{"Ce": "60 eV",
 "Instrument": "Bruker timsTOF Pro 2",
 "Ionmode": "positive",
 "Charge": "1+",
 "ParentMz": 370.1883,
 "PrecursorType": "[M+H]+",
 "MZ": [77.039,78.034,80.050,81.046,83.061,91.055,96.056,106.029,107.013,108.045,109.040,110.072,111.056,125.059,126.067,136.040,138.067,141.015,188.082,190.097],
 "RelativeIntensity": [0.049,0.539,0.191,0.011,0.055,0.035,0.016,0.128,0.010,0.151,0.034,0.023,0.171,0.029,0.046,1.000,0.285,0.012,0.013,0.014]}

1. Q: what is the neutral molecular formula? C19H23N5O3
2. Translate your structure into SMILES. COc1ncccc1C(=O)NC1CC12CCN(c1nccn(C)c1=O)CC2
3. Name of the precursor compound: 2-methoxy-N-[6-(4-methyl-3-oxo-3,4-dihydropyrazin-2-yl)-6-azaspiro[2.5]octan-1-yl]pyridine-3-carboxamide
